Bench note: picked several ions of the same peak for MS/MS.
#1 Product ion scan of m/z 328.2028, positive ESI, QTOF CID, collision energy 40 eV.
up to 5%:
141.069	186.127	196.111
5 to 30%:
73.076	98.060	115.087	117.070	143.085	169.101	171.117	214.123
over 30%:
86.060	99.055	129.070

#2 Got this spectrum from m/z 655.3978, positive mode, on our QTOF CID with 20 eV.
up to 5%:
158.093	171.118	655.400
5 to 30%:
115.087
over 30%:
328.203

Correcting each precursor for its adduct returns 327.1955 from 328.2028 as [M+H]+; 327.1953 from 655.3978 as [2M+H]+.
Best-fit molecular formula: C19H25N3O2. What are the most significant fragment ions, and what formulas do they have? from the [M+H]+ precursor, 129.070 C10H9+, 115.087 C5H11N2O+, 99.055 C4H7N2O+, 86.060 C4H8NO+, 73.076 C3H9N2+. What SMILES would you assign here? O=C1CCN(C(=O)NCC2CC23CCCc2ccccc23)CCN1. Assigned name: N-({3',4'-dihydro-2'H-spiro[cyclopropane-1,1'-naphthalen]-3-yl}methyl)-5-oxo-1,4-diazepane-1-carboxamide.
